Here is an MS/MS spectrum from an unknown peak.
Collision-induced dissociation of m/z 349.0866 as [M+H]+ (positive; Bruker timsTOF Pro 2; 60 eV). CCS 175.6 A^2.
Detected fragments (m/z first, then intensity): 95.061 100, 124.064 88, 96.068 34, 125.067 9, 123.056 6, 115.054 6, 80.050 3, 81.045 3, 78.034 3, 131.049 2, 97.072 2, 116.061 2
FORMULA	C16H16N2O5S
SMILES	Cc1ccc(NS(=O)(=O)c2cc(C(=O)O)cc3c2CCC3)c(O)n1
